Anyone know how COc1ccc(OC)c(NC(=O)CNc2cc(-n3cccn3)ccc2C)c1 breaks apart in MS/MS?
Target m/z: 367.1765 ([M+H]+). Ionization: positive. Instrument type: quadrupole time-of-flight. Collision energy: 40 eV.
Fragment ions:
(131.0735 2)
(139.0636 3)
(154.0868 4)
(157.0766 3)
(158.0842 6)
(159.0920 6)
(169.0769 4)
(170.0800 3)
(171.0797 6)
(186.1034 100)
CCS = 181.3
